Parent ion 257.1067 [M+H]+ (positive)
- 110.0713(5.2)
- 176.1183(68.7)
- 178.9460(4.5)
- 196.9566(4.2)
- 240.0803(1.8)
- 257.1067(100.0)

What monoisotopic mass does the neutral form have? 256.0994
Formulas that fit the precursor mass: C10H16N4O2S (+0.1 ppm), C10H22ClO3P (-0.3 ppm), C8H10F2N8 (-0.9 ppm), C9H18ClFN2O3 (+1.7 ppm), C7H17FN4O3S (-4.4 ppm); 10 CHNOPSFCl formulas within 5 ppm
Top-ranked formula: C10H16N4O2S
Formula, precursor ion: C10H17N4O2S+
Major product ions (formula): 176.1183 C10H14N3+, 110.0713 C5H8N3+
What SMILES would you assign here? Cc1cnc(NCC2(S(N)(=O)=O)CCC2)nc1
MS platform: Orbitrap ID-X
Energy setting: 15% (normalized)
